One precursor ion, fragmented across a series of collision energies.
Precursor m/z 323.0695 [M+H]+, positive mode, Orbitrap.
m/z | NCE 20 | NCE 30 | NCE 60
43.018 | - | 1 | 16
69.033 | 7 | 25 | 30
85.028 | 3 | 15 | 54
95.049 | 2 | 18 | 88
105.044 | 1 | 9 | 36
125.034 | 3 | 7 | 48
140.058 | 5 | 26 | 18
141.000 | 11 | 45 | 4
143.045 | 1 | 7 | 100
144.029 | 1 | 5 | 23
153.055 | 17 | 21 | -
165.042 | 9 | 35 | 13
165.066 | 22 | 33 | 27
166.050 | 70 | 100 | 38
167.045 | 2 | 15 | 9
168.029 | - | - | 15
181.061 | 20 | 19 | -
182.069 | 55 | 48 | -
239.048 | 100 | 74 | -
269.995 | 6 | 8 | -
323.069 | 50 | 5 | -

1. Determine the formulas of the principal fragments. 182.069 C8H10N2O3+; 181.061 C8H9N2O3+; 167.045 C7H7N2O3+; 166.050 C8H8NO3+; 165.066 C8H9N2O2+; 165.042 C8H7NO3+; 141.000 C6H5O2S+; 140.058 C6H8N2O2+
2. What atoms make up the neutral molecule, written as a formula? C14H14N2O5S
3. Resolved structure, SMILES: CC(=NNS(=O)(=O)c1ccccc1)c1c(O)cc(C)oc1=O
